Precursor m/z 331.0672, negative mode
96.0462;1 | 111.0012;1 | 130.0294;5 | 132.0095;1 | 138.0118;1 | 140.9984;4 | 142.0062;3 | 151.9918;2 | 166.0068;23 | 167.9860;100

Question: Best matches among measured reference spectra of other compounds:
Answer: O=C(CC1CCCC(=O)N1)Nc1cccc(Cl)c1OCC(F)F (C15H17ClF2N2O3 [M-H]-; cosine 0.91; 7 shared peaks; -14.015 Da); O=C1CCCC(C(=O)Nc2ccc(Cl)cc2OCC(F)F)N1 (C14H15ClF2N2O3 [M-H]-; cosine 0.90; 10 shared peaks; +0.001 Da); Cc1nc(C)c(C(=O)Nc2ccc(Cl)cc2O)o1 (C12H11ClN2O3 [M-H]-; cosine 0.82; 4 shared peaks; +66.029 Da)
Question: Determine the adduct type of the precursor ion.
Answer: [M-H]-
Question: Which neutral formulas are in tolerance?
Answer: C14H15ClF2N2O3 (+1.7 ppm), C10H14ClFN8S (+3.0 ppm), C10H8N10O4 (+4.4 ppm), C12H15Cl2FN6 (+7.7 ppm), C18H15F2O2P (-9.9 ppm); 88 CHNOPSFCl formulas within 10 ppm
Question: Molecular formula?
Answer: C14H15ClF2N2O3
Question: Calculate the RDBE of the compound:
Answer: 7
Question: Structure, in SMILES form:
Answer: O=C1CCCC(C(=O)Nc2cccc(Cl)c2OCC(F)F)N1
Question: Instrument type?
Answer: Bruker timsTOF Pro 2
Question: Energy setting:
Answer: 40 eV
Question: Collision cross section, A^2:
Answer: 170.0
